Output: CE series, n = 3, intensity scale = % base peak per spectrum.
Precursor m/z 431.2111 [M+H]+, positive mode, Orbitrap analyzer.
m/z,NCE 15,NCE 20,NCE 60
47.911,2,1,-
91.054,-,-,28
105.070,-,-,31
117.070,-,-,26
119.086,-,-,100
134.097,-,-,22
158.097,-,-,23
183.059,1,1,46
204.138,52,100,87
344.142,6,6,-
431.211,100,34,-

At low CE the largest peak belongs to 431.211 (C22H31N4O3S+); by high CE, 119.086 (C9H11+) is largest.
Question: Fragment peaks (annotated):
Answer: 204.138 C13H18NO+; 183.059 C8H11N2OS+; 158.097 C11H12N+; 134.097 C9H12N+; 119.086 C9H11+; 117.070 C9H9+; 105.070 C8H9+; 91.054 C7H7+
Question: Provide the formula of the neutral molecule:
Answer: C22H30N4O3S
Question: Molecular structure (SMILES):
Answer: Cc1ccc(C(CN2CCOCC2)NC(=O)C(=O)NCCc2sc(C)nc2C)cc1
